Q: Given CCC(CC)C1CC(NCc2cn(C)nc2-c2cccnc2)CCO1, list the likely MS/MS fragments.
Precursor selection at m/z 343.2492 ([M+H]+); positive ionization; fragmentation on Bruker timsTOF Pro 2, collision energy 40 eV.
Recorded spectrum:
above 30% of base peak	172.088 [C10H10N3+]
5-30%	105.045 [C6H5N2+], 131.061 [C8H7N2+], 143.061 [C9H7N2+], 145.077 [C9H9N2+], 157.064, 174.103 [C10H12N3+]
below 5%	68.050 [C4H6N+], 118.065, 155.061 [C10H7N2+], 156.066, 171.079
